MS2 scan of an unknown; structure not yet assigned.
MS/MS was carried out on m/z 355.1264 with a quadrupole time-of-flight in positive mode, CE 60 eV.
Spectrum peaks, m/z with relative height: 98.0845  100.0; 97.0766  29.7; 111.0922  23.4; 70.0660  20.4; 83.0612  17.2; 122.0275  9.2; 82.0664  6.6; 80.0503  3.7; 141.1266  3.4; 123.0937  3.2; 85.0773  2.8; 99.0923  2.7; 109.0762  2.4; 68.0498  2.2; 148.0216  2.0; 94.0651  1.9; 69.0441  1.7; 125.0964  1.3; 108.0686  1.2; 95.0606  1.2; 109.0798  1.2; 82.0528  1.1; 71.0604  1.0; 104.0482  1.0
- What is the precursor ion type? [M+H]+
- Best-fit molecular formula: C15H22N4O2S2
- SMILES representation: CS(=O)(=O)NCCN1CCN(Cc2nc3ccccc3s2)CC1
